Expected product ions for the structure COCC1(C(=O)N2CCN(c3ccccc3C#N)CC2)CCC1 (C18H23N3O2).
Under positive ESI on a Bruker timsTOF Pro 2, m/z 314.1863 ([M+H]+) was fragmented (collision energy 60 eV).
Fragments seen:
65.040 28 C5H5+
67.055 100 C5H7+
95.050 13 C6H7O+
99.081 11 C6H11O+
102.035 9 C7H4N+
118.065 9 C8H8N+
128.050 15 C9H6N+
129.046 14 C8H5N2+
130.066 9 C9H8N+
145.077 22 C9H9N2+
157.076 8 C10H9N2+
172.088 7 C10H10N3+
Ion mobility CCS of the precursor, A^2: 173.4
